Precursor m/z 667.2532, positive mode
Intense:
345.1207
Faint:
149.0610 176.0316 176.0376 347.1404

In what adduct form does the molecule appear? [2M+Na]+. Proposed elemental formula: C19H18N2O3. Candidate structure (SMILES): CC1Cc2ccccc2CN1C(=O)c1cccc2c1oc(=O)n2C. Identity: 3-methyl-7-(3-methyl-1,2,3,4-tetrahydroisoquinoline-2-carbonyl)-2,3-dihydro-1,3-benzoxazol-2-one. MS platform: Bruker timsTOF Pro 2. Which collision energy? 60 eV. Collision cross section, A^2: 252.0.
